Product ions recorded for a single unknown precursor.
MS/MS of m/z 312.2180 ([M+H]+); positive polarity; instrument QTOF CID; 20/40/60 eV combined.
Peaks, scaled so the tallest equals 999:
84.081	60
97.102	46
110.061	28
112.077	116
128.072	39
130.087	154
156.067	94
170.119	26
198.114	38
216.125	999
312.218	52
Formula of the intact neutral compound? C17H29NO4. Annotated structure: CCC(OC1CCCC(C)C1)C(=O)N1CCC(C(=O)O)CC1. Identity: 1-{2-[(3-methylcyclohexyl)oxy]butanoyl}piperidine-4-carboxylic acid.
